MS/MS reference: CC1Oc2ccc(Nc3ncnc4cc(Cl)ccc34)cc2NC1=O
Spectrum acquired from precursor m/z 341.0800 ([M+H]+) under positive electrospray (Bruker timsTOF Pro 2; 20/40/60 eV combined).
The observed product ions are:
# +++ over 30%
341.081 [C17H14ClN4O2+] 270.043 [C14H9ClN3O+]
# ++ 5 to 30%
313.086 [C16H14ClN4O+] 207.079 242.048 [C13H9ClN3+] 297.054 [C15H10ClN4O+]
# + up to 5%
285.054 [C14H10ClN4O+] 269.057 [C14H10ClN4+] 286.066 235.074
CCS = 184.7
